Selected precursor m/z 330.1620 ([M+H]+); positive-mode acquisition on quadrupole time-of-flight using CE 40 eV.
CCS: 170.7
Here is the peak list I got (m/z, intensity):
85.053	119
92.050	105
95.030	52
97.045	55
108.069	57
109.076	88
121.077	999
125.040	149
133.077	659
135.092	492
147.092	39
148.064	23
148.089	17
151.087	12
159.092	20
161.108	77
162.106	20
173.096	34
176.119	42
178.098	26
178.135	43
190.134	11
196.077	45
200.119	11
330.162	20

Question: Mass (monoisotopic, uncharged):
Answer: 329.1540
Question: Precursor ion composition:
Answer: C18H21FN3O2+
Question: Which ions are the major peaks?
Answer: 135.092 C8H11N2+, 133.077 C8H9N2+, 125.040 C7H6FO+, 121.077 C7H9N2+, 85.053 C4H7NO+
Question: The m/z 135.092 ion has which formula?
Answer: C8H11N2+
Question: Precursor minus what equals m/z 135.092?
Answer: C10H10FNO2
Question: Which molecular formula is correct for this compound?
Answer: C18H20FN3O2
Question: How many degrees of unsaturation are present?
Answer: 10
Question: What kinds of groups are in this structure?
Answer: amide; aniline nitrogen; benzene ring; pyridine; piperazine; aryl fluoride
Question: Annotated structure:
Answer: Cc1cccc(N2CCN(C(=O)COc3ccc(F)cc3)CC2)n1
Question: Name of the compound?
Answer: 2-(4-fluorophenoxy)-1-[4-(6-methylpyridin-2-yl)piperazin-1-yl]ethan-1-one
